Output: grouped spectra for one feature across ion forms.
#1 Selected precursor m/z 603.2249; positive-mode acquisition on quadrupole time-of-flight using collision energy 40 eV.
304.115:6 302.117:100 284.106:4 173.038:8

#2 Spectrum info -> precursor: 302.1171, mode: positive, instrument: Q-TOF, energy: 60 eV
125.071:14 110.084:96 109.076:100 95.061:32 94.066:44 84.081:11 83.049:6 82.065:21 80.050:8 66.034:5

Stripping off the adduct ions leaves 301.1088 from 603.2249 as [2M+H]+; 301.1098 from 302.1171 as [M+H]+.
Question: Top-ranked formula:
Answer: C12H19N3O4S
Question: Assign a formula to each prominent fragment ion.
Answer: from the [2M+H]+ precursor, 302.117 C12H20N3O4S+, 284.106 C12H18N3O3S+, 173.038 C6H9N2O2S+
Question: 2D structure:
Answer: Cc1nn(C)c(C)c1S(=O)(=O)N1CC(C)C(C(=O)O)C1
